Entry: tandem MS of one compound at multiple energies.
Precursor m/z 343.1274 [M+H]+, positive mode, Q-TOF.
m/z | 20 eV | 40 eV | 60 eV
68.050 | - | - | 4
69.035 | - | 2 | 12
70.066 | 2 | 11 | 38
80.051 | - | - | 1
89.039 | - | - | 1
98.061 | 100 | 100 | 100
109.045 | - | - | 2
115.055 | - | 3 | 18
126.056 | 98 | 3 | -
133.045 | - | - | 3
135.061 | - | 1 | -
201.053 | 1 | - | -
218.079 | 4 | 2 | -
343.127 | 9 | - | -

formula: C16H17F3N2O3
smiles: O=C(CN1CCCC1=O)NC1(c2cccc(OC(F)(F)F)c2)CC1
name: 2-(2-oxopyrrolidin-1-yl)-N-{1-[3-(trifluoromethoxy)phenyl]cyclopropyl}acetamide
